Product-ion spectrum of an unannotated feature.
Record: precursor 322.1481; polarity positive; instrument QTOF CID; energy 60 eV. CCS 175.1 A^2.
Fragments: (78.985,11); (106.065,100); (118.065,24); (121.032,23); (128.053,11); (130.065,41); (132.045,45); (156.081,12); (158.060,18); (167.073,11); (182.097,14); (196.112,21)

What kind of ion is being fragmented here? [M+H]+. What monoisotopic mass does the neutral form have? 321.1399. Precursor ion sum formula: C17H24NO3S+. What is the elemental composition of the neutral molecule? C17H23NO3S. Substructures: amide, benzene ring. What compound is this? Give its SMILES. CS(=O)(=O)CCCC(=O)N1CC2(CCCC2)c2ccccc21.
